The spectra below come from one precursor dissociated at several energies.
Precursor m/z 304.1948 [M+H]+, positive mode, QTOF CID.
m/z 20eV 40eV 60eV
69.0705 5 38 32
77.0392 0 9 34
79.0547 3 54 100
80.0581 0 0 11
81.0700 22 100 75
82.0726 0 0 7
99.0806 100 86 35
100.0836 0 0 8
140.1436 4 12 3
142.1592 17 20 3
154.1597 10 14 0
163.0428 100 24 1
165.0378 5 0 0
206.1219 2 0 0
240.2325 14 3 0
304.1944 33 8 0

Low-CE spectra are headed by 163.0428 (C6H11O3S+); high-CE spectra are headed by 79.0547 (C6H7+).
Formula	C15H29NO3S
Smiles	CCC(CC)C1CCN(S(=O)(=O)CC2CCOCC2)C1
Name	1-[(oxan-4-yl)methanesulfonyl]-3-(pentan-3-yl)pyrrolidine
